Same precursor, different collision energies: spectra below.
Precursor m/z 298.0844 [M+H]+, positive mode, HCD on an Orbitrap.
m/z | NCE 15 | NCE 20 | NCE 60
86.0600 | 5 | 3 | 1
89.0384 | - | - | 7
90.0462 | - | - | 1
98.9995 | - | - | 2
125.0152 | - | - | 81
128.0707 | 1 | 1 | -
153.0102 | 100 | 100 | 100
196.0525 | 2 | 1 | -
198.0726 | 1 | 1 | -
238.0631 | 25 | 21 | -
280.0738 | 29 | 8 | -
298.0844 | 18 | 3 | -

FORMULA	C14H16ClNO4
SMILES	Cc1cccc(C(=O)N2CCOCC2CC(=O)O)c1Cl
